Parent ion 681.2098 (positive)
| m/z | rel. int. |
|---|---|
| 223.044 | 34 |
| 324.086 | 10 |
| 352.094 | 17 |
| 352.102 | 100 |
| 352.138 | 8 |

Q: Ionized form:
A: [2M+Na]+
Q: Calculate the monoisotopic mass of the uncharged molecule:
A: 329.1100
Q: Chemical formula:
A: C13H14F3N5O2
Q: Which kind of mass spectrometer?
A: Bruker timsTOF Pro 2
Q: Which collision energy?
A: 40 eV
Q: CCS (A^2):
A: 251.7
